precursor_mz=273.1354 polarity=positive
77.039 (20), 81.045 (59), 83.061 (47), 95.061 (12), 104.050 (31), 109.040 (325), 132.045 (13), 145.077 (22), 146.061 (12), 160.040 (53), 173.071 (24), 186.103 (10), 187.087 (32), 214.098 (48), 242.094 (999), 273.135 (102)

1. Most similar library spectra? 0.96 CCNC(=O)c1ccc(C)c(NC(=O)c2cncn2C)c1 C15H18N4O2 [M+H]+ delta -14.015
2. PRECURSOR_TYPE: [M+H]+
3. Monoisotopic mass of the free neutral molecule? 272.1273
4. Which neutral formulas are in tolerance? C6H18ClFN8O (+1.9 ppm), C14H16N4O2 (+2.9 ppm), C11H20N4O2S (-9.5 ppm); 19 CHNOPSFCl formulas within 10 ppm
5. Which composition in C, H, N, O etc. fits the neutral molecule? C14H16N4O2
6. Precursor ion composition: C14H17N4O2+
7. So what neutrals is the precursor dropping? CH5N (methylamine) to 242.094
8. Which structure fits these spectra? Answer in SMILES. c1(C(=O)Nc2cc(C(=O)NC)ccc2C)cncn1C
9. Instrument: Bruker timsTOF Pro 2
10. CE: stepped 20/40/60 eV
11. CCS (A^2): 163.5
